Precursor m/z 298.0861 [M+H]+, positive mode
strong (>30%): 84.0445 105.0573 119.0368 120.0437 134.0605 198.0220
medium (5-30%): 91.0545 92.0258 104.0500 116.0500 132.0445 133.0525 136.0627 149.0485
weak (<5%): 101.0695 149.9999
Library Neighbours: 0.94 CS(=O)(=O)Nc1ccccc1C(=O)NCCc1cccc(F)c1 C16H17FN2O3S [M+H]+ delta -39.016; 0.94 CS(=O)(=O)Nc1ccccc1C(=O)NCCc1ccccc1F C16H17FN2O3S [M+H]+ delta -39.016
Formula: C12H15N3O4S
Fragments: 198.0220 C8H8NO3S+, 120.0437 C7H6NO+, 119.0368 C7H5NO+, 105.0573 C7H7N+, 84.0445 C4H6NO+
Name: 2-methanesulfonamido-N-(5-oxopyrrolidin-3-yl)benzamide
Smiles: C1NC(=O)CC1NC(=O)c1ccccc1NS(C)(=O)=O
Instrument: Bruker timsTOF Pro 2
Collision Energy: 40 eV
Ccs: 155.4
